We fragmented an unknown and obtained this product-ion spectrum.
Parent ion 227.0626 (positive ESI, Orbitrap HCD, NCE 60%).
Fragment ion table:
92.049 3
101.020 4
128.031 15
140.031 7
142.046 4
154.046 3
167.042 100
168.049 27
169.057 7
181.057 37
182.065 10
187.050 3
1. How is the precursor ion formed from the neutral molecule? [M+H]+
2. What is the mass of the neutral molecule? 226.0554
3. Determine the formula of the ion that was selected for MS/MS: C10H9F2N2O2+
4. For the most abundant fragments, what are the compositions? 187.050 C10H7N2O2+, 182.065 C9H8F2N2+, 181.057 C9H7F2N2+, 169.057 C8H7F2N2+, 168.049 C8H6F2N2+, 167.042 C8H5F2N2+
5. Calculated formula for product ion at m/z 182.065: C9H8F2N2+
6. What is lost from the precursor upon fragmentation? CH2O2 (formic acid (or H2O + CO)) to 181.057, C2H4O2 (acetic acid) to 167.042
7. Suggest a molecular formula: C10H8F2N2O2
8. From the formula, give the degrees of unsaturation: 7
9. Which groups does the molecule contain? carboxylic acid, benzene ring, imidazole, aryl fluoride
10. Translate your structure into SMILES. Cc1nc2cc(F)c(F)cc2n1CC(=O)O
11. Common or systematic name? 2-(5,6-difluoro-2-methyl-1H-1,3-benzodiazol-1-yl)acetic acid
